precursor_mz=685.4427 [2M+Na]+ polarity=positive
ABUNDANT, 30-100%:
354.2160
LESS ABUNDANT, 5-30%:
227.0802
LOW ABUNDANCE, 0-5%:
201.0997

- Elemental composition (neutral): C19H29N3O2
- Note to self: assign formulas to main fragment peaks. 354.2160 C19H29N3NaO2+, 227.0802 C11H12N2NaO2+
- Ring/double-bond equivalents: 7
- Can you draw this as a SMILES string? c1cc(CCNC(=O)NC2CC(C)CC(C)C2)ccc1NC(C)=O
- Which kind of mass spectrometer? Bruker timsTOF Pro 2
- Which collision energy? 60 eV
- CCS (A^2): 252.9
